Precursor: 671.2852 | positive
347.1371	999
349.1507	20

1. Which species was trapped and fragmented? [2M+Na]+
2. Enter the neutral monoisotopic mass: 324.1474
3. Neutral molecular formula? C19H20N2O3
4. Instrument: Bruker timsTOF Pro 2
5. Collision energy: 40 eV
6. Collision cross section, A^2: 248.2
